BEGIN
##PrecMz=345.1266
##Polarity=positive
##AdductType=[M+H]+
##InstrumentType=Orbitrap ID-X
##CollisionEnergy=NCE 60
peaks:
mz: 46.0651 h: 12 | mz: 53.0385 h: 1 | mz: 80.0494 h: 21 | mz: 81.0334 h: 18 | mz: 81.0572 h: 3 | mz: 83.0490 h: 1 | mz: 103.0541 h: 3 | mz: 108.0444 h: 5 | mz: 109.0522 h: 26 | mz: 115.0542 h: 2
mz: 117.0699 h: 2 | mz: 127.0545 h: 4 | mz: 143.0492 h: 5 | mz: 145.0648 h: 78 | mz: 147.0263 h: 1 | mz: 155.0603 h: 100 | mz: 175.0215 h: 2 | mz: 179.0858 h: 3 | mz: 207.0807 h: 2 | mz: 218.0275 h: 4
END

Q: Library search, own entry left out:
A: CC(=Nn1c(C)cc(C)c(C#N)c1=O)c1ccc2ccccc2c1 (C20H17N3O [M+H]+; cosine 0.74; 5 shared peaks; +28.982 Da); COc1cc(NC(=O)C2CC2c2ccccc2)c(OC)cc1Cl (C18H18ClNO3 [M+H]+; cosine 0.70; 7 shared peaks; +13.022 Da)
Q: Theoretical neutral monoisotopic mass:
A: 344.1195
Q: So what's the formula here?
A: C18H20N2O3S
Q: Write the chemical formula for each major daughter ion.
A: 109.0522 C6H7NO+; 81.0334 C5H5O+; 80.0494 C5H6N+
Q: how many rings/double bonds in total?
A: 10
Q: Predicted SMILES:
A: CN(C)C(CNS(=O)(=O)c1ccc2ccccc2c1)c1ccco1
